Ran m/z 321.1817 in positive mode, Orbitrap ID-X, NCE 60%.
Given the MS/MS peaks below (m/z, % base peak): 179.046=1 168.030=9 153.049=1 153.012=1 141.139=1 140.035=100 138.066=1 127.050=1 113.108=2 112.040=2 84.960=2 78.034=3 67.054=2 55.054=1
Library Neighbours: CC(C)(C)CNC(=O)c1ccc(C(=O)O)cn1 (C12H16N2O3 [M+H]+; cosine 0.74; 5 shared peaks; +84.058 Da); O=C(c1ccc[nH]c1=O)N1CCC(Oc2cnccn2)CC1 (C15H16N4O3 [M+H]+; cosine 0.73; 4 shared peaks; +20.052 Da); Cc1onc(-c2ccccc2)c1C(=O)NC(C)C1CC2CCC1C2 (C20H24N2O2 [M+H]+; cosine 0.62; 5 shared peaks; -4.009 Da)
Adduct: [M+H]+
Formula: C17H24N2O4
Smiles: CC(C)CCOC1CCN(C(=O)c2ccc(C(=O)O)cn2)CC1
